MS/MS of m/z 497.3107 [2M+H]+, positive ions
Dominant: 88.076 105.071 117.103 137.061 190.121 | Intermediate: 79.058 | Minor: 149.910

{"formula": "C14H20N2O2", "precursor_ion": "C28H41N4O4+", "fragments": "190.121 C12H16NO+, 117.103 C5H13N2O+, 105.071 C8H9+, 88.076 C4H10NO+", "name": "1-[2-(aminomethyl)morpholin-4-yl]-2-(3-methylphenyl)ethan-1-one", "smiles": "Cc1cccc(CC(=O)N2CCOC(CN)C2)c1", "instrument": "Bruker timsTOF Pro 2", "collision_energy": "60 eV", "ccs": "221.6"}
